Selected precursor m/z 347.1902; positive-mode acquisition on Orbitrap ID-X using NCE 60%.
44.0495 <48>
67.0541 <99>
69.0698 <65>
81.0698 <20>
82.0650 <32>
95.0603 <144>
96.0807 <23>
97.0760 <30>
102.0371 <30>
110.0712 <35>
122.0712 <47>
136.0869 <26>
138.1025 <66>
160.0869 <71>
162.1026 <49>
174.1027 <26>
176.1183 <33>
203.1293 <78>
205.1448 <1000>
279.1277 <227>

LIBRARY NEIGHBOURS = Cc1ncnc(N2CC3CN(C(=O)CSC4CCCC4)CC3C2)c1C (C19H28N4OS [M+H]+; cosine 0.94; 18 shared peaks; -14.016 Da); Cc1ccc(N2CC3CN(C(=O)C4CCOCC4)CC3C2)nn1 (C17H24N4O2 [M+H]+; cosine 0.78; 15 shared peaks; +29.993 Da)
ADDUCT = [M+H]+
FORMULA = C18H26N4OS
FRAGMENTS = 279.1277 C13H19N4OS+, 205.1448 C11H17N4+, 203.1293 C11H15N4+, 95.0603 C5H7N2+, 67.0541 C5H7+
SMILES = Cc1ccc(N2CC3CN(C(=O)CSC4CCCC4)CC3C2)nn1
